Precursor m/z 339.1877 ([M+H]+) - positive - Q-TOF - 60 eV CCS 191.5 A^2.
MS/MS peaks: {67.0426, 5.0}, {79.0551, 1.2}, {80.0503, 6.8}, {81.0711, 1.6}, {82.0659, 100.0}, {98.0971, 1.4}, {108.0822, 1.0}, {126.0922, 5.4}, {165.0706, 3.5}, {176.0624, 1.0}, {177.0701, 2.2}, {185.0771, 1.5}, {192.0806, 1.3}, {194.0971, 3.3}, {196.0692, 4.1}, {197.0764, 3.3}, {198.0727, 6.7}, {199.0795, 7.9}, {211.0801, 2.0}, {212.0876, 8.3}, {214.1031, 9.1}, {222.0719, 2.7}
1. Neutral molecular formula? C21H23FN2O
2. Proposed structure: O=C(CCC1CCNC1)N1CCc2cc(-c3cccc(F)c3)ccc21
